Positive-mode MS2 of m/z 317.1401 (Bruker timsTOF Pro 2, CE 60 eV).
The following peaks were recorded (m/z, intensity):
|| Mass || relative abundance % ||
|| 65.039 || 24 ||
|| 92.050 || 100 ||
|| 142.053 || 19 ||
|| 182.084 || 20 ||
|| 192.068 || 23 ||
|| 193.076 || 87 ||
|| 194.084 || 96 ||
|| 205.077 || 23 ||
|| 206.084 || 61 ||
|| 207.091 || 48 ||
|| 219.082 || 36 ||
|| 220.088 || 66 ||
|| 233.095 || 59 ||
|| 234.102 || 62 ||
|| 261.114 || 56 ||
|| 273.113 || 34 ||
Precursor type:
[M+H]+
Determine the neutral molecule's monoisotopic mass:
316.1324
Q: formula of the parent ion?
C19H17N4O+
Which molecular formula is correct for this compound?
C19H16N4O
Molecular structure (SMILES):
n1c(-c2ccc(Oc3cnccn3)cc2)n(CC)c2ccccc12
